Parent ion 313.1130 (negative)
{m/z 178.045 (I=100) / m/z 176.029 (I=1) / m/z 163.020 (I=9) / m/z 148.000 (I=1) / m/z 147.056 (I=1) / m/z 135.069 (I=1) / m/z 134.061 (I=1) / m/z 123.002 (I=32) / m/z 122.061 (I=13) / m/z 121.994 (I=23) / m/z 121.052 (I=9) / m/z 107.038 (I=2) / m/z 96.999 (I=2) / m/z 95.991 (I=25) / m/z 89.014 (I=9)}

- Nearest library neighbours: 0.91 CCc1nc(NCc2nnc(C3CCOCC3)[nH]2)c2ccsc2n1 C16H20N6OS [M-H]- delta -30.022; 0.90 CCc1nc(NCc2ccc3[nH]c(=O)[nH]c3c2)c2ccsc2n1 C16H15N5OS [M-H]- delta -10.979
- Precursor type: [M-H]-
- Anyone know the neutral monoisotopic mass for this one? 314.1201
- Formula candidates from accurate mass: C8H20ClFN8S (-0.5 ppm), C16H18N4OS (+0.5 ppm), C12H23FO6S (+1.1 ppm), C10H21Cl2FN6 (+4.5 ppm); 44 CHNOPSFCl formulas within 10 ppm
- Deduce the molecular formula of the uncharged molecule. C16H18N4OS
- Determine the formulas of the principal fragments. 178.045 C8H8N3S-; 122.061 C7H8NO-
- Any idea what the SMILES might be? CCc1nc(NCc2[nH]cc(C)c(=O)c2C)c2ccsc2n1
- MS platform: Bruker timsTOF Pro 2
- Collision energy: 60 eV
- CCS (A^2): 183.2
